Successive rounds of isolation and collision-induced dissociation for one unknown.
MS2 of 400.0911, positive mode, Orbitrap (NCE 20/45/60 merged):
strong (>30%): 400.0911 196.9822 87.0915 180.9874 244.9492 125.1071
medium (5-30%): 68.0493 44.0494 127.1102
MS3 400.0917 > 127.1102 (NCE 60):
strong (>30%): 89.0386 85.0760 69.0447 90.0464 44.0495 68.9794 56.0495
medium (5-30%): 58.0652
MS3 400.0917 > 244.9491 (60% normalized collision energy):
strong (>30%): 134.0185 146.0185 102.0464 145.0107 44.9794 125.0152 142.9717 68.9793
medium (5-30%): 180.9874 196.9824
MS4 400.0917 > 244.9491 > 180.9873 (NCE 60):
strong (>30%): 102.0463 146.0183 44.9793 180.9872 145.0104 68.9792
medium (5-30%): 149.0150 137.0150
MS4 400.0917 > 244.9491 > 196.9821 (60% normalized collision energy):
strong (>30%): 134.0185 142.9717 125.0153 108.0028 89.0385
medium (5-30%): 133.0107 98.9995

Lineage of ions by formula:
C17H23ClN3O2S2+ -(C11H10ClO2S2)-> C6H13N3+
C17H23ClN3O2S2+ -(C8H17N3)-> C9H6ClO2S2+ -(O2S)-> C9H6ClS+
C17H23ClN3O2S2+ -(C8H17N3)-> C9H6ClO2S2+ -(OS)-> C9H6ClOS+
1. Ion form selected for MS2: [M+H]+
2. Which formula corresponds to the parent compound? C17H22ClN3O2S2
3. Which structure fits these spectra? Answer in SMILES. Cc1sc2ccc(Cl)cc2c1S(=O)(=O)N1CCC(N2CCNCC2)C1
